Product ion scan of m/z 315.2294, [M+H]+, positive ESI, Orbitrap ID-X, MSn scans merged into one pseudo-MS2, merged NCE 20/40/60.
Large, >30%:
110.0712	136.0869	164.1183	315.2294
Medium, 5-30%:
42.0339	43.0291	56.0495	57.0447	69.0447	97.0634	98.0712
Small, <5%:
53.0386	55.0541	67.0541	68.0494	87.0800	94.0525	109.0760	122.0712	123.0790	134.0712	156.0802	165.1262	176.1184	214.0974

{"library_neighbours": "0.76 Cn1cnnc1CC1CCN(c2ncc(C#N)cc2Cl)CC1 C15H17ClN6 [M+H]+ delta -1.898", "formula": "C17H26N6", "fragments": "164.1183 C9H14N3+; 136.0869 C7H10N3+; 110.0712 C5H8N3+", "smiles": "c1nc(CC(C)C)cc(N2CCC(Cc3nncn3C)CC2)n1"}
